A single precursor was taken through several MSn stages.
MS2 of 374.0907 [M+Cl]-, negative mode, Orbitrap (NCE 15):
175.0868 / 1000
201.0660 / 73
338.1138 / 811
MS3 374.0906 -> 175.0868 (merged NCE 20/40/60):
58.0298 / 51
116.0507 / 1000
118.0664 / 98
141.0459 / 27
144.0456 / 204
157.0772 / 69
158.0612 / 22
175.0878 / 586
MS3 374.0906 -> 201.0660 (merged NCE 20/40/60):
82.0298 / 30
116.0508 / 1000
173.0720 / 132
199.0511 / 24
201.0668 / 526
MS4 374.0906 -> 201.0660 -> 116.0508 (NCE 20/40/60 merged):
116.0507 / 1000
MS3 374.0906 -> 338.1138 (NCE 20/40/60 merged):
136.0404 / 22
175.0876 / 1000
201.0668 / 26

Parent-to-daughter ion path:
C18H17ClN3O4- -(C8H6ClNO3)-> C10H11N2O-
C18H17ClN3O4- -(C7H8ClNO2)-> C11H9N2O2- -(C3H3NO2)-> C8H6N-
C18H17ClN3O4- -(ClH)-> C18H16N3O4-
Q: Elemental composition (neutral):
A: C18H17N3O4
Q: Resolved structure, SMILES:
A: CNC(=O)C1Cc2ccccc2N1C(=O)Nc1ccc2c(c1)OCO2
